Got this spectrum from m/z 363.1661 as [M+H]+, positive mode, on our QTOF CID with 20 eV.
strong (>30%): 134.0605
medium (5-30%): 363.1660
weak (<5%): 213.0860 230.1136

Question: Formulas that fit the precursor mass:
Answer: C17H22N4O5 (-0.5 ppm), C18H23FN4OS (+3.2 ppm), C14H28F2O6S (+3.7 ppm), C13H18N10O3 (+6.9 ppm); 78 CHNOPSFCl formulas within 10 ppm
Question: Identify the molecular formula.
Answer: C18H23FN4OS
Question: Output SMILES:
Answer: Cc1nc(CN2CC(F)CC2CNC(=O)CCc2ccccn2)cs1
